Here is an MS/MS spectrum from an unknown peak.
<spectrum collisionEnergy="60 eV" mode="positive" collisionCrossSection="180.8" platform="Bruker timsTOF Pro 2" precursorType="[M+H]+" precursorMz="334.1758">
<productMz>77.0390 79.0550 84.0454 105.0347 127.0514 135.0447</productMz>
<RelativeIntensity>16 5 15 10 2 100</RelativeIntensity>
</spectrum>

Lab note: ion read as [M+H]+, so M = 334.1758 - 1.0073 = 333.1685 Da.
33 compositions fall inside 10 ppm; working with C17H23N3O4 (-1.0 ppm; RDBE 8).
Product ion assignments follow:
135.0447 C8H7O2+, loss of C9H17N3O2; methylenedioxybenzyl or methoxybenzoyl
105.0347 C7H5O+, loss of C10H19N3O3
84.0454 C4H6NO+, loss of C13H18N2O3
79.0550 C6H7+, loss of C11H17N3O4
77.0390 C6H5+, loss of C11H19N3O4; phenyl
Q: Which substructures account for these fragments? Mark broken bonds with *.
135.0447 *Cc1ccc2c(c1)OCO2
84.0454 *C1CC(=O)N(*)C1
The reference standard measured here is 1-[(1,3-dioxaindan-5-yl)methyl]-3-(1-tert-butyl-5-oxopyrrolidin-3-yl)urea, C17H23N3O4, CC(C)(C)N1CC(NC(=O)NCc2ccc3c(c2)OCO3)CC1=O.
